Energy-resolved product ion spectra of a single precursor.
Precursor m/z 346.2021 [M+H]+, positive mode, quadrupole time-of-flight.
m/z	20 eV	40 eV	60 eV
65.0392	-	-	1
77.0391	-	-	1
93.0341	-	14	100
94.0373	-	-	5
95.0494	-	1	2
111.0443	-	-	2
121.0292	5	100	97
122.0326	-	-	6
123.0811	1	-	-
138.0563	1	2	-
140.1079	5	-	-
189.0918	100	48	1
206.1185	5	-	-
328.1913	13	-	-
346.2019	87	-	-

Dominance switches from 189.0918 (C12H13O2+) to 93.0341 (C6H5O+) across the collision energy range.
FRAGMENTS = 328.1913 C20H26NO3+; 189.0918 C12H13O2+; 121.0292 C7H5O2+; 93.0341 C6H5O+
FORMULA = C20H27NO4
SMILES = O=C(NC1CC(O)C12CCOCC2)c1cccc(OC2CCCC2)c1
